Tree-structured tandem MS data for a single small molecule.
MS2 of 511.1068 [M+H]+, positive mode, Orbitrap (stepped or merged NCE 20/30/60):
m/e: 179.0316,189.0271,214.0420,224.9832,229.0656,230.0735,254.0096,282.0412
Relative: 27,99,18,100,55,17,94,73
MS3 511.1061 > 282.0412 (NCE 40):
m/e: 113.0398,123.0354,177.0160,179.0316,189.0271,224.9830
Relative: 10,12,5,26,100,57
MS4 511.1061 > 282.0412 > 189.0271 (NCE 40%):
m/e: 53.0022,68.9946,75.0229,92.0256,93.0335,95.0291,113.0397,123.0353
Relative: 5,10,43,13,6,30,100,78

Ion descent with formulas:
C24H23ClF3N2O3S+ -(C14H12ClN)-> C10H11F3NO3S+
FORMULA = C24H22ClF3N2O3S
SMILES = N(CCCN1c2ccccc2CCc2ccc(Cl)cc21)S(=O)(=O)c1ccc(OC(F)(F)F)cc1
NAME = RTC-5
